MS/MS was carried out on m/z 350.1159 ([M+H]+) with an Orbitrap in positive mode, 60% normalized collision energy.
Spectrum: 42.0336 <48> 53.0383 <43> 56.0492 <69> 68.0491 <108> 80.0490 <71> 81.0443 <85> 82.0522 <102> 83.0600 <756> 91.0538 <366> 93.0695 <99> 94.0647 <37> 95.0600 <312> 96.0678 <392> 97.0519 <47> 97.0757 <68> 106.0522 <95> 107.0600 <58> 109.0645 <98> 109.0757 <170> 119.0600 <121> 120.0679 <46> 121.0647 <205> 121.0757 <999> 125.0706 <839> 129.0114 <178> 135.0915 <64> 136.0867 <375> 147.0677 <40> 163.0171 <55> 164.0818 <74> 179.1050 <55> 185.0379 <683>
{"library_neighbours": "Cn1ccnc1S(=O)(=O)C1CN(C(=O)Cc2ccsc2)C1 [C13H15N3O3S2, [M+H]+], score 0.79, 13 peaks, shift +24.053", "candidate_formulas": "C12H23F3NO3PS (-0.6 ppm), C13H23ClF3NO2S (-1.1 ppm), C16H19N3O4S (-2.9 ppm), C9H24N3O7PS (+3.9 ppm); 41 CHNOPSFCl formulas within 5 ppm", "formula": "C16H19N3O4S", "rdbe": "9", "smiles": "n1ccn(C)c1S(=O)(=O)C1CN(C(=O)COc2ccccc2C)C1"}
